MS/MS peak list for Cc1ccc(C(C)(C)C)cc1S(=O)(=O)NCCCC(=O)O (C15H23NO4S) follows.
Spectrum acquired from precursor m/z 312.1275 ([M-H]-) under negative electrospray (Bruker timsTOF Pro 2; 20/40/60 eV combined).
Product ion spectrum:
312.128 319 [C15H22NO4S-]
226.091 1000 [C11H16NO2S-]
210.059 43 [C10H12NO2S-]
162.129 63
79.982 89 [H2NO2S-]
78.974 28 [HNO2S-]
